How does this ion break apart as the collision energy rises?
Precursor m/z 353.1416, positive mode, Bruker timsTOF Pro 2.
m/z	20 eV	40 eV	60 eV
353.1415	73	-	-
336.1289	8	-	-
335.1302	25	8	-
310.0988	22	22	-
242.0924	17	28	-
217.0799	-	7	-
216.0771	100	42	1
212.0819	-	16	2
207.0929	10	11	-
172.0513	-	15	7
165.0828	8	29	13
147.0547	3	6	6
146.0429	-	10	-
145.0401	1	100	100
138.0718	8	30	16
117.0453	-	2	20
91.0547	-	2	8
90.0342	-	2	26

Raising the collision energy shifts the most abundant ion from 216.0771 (C11H10N3O2+) to 145.0401 (C8H5N2O+).
Which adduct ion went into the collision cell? [M+H]+. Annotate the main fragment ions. 335.1302 C19H16FN4O+, 310.0988 C17H13FN3O2+, 242.0924 C13H12N3O2+, 216.0771 C11H10N3O2+, 212.0819 C12H10N3O+, 207.0929 C11H12FN2O+, 165.0828 C9H10FN2+, 145.0401 C8H5N2O+. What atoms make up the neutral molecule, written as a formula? C19H17FN4O2. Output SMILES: O=C(c1nc2ccccc2c(=O)[nH]1)N1CCN(c2ccccc2F)CC1. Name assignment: 2-[4-(2-fluorophenyl)piperazine-1-carbonyl]-3,4-dihydroquinazolin-4-one.
